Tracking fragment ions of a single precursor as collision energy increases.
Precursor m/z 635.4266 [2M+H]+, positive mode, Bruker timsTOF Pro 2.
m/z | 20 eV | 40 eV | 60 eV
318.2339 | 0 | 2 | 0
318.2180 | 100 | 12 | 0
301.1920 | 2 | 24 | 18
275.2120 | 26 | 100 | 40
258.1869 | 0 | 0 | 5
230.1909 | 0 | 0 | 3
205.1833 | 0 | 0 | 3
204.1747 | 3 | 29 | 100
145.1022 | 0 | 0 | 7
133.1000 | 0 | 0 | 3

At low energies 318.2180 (C18H28N3O2+) dominates the spectrum; 204.1747 (C14H22N+) does so at high energies.
{"fragments": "318.2180 C18H28N3O2+, 301.1920 C18H25N2O2+, 275.2120 C17H27N2O+, 204.1747 C14H22N+", "formula": "C18H27N3O2", "name": "[(2S)-1-oxo-1-(3-{[4-(propan-2-yl)phenyl]methyl}pyrrolidin-1-yl)propan-2-yl]urea", "smiles": "CC(NC(N)=O)C(=O)N1CCC(Cc2ccc(C(C)C)cc2)C1"}
